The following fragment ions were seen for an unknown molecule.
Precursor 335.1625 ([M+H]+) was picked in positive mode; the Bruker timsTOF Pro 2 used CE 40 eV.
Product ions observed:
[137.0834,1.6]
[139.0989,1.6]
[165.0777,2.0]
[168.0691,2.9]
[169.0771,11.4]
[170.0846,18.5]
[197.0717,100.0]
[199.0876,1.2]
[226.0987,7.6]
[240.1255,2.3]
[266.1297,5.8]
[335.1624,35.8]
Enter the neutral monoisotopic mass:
334.1542
Write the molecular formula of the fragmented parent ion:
C18H19N6O+
What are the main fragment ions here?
226.0987 C13H12N3O+; 197.0717 C12H9N2O+; 170.0846 C11H10N2+; 169.0771 C11H9N2+
Can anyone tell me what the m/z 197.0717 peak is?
C12H9N2O+
Precursor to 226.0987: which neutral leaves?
C5H7N3
Formula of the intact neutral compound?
C18H18N6O
Sum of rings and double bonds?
13
Structural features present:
amide; aniline nitrogen; benzene ring; pyridine
Tentative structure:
c1(C)nc2n(n1)CCN(C(=O)c1ccc(Nc3ccncc3)cc1)C2
